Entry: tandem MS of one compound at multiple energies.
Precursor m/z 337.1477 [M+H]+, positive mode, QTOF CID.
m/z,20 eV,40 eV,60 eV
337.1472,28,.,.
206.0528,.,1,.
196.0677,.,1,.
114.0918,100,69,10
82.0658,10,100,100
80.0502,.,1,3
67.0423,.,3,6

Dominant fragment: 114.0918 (C6H12NO+) at low energy, 82.0658 (C5H8N+) at high energy.
Annotate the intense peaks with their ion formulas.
114.0918 C6H12NO+; 82.0658 C5H8N+
Identify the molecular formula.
C16H18F2N4O2
Enter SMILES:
c1(F)cccc(-c2cc(NC(=O)C3CC(OC)CN3C)[nH]n2)c1F
